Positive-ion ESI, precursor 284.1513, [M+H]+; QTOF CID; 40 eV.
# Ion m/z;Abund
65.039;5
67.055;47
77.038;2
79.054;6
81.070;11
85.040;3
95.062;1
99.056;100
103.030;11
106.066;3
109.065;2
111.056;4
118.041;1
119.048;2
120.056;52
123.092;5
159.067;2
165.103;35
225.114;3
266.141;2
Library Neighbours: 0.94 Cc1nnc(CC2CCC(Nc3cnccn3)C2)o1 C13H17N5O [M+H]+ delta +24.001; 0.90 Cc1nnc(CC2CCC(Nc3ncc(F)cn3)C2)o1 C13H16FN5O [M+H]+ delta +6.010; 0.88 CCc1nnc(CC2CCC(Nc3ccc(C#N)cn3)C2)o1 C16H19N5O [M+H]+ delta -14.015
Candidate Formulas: C15H17N5O (+2.5 ppm), C9H19F2N5O3 (-5.6 ppm), C10H17F4N5 (+7.1 ppm), C11H23ClFN3O2 (-8.0 ppm); 17 CHNOPSFCl formulas within 10 ppm
Formula: C15H17N5O
Fragments: 120.056 C6H6N3+; 99.056 C4H7N2O+; 67.055 C5H7+
Smiles: Cc1nnc(CC2CCC(Nc3ccc(C#N)cn3)C2)o1
Name: 6-{[(1S,3R)-3-[(5-methyl-1,3,4-oxadiazol-2-yl)methyl]cyclopentyl]amino}pyridine-3-carbonitrile
